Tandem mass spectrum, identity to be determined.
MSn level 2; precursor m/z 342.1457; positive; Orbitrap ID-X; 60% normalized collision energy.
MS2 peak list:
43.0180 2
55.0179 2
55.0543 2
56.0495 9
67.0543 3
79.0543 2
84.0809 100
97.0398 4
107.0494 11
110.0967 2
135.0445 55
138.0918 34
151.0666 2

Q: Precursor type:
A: [M+H]+
Q: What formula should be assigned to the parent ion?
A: C18H20N3O4+
Q: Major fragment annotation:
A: 138.0918 C8H12NO+, 135.0445 C8H7O2+, 107.0494 C7H7O+, 84.0809 C5H10N+, 56.0495 C3H6N+
Q: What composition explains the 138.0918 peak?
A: C8H12NO+
Q: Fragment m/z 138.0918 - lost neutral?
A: C10H8N2O3
Q: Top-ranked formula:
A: C18H19N3O4
Q: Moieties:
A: amide; benzene ring; piperidine
Q: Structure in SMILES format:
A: O=C(C1COc2ccccc2O1)N1CCCC(Oc2cnccn2)C1
